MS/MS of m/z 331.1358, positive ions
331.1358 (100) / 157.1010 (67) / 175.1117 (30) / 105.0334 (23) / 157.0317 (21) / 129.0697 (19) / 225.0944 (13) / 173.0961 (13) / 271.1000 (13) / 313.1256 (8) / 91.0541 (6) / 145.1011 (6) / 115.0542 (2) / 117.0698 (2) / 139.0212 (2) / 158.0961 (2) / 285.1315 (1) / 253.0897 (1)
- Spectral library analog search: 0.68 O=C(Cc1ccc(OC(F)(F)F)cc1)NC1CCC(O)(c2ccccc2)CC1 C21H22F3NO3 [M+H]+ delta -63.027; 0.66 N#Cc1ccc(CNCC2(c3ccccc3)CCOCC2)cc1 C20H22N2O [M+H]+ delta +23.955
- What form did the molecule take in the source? [M+H]+
- Composition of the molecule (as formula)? C19H22O3S
- Interpreted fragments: 313.1256 C19H21O2S+, 225.0944 C12H17O2S+, 175.1117 C12H15O+, 173.0961 C12H13O+, 157.1010 C12H13+, 157.0317 C7H9O2S+, 129.0697 C10H9+, 105.0334 C7H5O+
- Which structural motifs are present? sulfone; ketone; benzene ring
- In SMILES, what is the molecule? Cc1ccc(S(=O)(=O)CCCCCC(=O)c2ccccc2)cc1
- MS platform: Orbitrap ID-X
- Which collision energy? NCE 20%
